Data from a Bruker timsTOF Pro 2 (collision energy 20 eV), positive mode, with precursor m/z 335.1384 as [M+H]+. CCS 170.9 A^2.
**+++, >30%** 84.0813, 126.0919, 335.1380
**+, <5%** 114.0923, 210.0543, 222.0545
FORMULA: C15H18F4N2O2
SMILES: CC(=O)N1CCC(Nc2cc(F)ccc2OCC(F)(F)F)CC1
